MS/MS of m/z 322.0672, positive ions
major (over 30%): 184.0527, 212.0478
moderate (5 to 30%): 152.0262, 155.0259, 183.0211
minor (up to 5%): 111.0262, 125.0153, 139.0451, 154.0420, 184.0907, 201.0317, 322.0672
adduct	[M+H]+
candidate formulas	C8H18Cl2FN5OS (+1.9 ppm), C16H16ClNO2S (+2.8 ppm), C10H12FN3O8 (-2.9 ppm); 38 CHNOPSFCl formulas within 5 ppm
formula	C16H16ClNO2S
class	Amino acids, peptides, and analogues
smiles	COC(=O)C(c1ccccc1Cl)N1CCc2sccc2C1
name	clopidogrel
instrument	Orbitrap ID-X
collision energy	30% (normalized)
